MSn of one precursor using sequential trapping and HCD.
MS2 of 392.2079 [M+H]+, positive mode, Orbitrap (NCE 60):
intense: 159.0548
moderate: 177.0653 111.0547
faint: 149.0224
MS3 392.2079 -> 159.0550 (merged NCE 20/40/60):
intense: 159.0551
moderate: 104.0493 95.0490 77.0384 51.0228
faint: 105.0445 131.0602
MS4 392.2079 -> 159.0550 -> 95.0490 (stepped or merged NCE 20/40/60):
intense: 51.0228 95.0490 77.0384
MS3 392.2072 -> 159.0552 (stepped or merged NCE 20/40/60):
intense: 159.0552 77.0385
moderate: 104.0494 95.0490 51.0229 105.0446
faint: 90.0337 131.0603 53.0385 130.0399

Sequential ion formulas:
C22H26N5O2+ -(C13H19N3O)-> C9H7N2O+ -(C3N2)-> C6H7O+
Neutral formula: C22H25N5O2
Proposed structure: Cc1cnc(OCC23CCCC2CN(C(=O)c2nn(C)c4ccccc24)C3)nc1
